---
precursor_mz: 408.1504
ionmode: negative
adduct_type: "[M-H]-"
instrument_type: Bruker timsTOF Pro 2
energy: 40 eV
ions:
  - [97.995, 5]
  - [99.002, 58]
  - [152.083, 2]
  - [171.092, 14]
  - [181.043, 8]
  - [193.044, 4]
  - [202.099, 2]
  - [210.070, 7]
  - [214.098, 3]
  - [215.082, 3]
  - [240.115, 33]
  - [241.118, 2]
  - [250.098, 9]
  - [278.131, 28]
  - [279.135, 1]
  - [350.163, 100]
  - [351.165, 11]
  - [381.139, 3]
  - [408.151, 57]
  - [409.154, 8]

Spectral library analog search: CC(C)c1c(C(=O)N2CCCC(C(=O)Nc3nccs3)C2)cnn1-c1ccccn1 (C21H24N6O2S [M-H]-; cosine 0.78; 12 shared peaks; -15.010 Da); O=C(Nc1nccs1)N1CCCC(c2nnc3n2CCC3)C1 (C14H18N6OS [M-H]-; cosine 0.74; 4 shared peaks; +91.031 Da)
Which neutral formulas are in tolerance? C21H23N5O2S (+1.1 ppm), C21H20FN5O3 (+6.5 ppm), C18H25Cl2N7 (+6.9 ppm), C17H26ClF6NO (-7.4 ppm), C26H23N3S (-8.8 ppm); 137 CHNOPSFCl formulas within 10 ppm
Assigned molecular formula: C21H23N5O2S
Give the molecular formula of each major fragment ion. 278.131 C17H16N3O-; 250.098 C15H12N3O-; 240.115 C14H14N3O-; 210.070 C9H12N3OS-; 193.044 C9H9N2OS-; 181.043 C8H9N2OS-; 99.002 C3H3N2S-; 97.995 C3H2N2S-
Give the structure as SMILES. Cc1nn(-c2ccccc2)c(C)c1C(=O)N1CCCC(C(=O)Nc2nccs2)C1
